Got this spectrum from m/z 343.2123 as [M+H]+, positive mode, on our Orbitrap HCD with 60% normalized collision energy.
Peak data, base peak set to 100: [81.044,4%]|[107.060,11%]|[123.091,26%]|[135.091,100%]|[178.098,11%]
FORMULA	C19H26N4O2
SMILES	CCCCOc1ccc(NC(=O)NCc2cnn3c2CCCC3)cc1
